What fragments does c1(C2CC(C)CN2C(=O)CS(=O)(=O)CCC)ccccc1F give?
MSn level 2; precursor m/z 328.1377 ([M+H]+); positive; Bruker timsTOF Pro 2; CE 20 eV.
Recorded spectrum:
163.092: 100
328.139: 46
178.054: 31
166.054: 19
135.061: 7
109.045: 4
180.119: 3
Ion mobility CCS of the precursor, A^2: 172.9
